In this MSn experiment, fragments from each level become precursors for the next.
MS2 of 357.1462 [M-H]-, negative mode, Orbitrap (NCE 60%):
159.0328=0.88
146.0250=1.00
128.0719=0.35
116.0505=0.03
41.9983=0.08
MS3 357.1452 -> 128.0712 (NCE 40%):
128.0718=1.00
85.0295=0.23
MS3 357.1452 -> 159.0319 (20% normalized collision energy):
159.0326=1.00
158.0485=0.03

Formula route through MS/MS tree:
C19H21N2O5- -(C13H11NO3)-> C6H10NO2-
C19H21N2O5- -(C10H16NO3)-> C9H5NO2-
{"formula": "C19H22N2O5", "smiles": "CC(C)C(C(=O)N1CCC(C)(C(=O)O)C1)N1C(=O)c2ccccc2C1=O"}
